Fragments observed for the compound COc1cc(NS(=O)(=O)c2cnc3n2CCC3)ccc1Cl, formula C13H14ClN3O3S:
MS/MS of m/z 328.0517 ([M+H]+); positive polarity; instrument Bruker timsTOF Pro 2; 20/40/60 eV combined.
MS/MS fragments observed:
157.0295:100.0|328.0527:22.3 "C13H15ClN3O3S+"|114.0111:21.8 "C5H5ClN+"|171.0230:20.0 "C6H7N2O2S+"|109.0767:11.1 "C6H9N2+"|93.0580:10.6 "C6H7N+"|94.0656:5.8 "C6H8N+"|95.0611:4.7 "C5H7N2+"|92.0502:4.7 "C6H6N+"|128.0267:4.3 "C6H7ClN+"|123.0563:4.1|122.0608:3.5 "C7H8NO+"|107.0610:3.5 "C6H7N2+"|127.0189:3.1|156.0276:3.0|172.0222:2.3
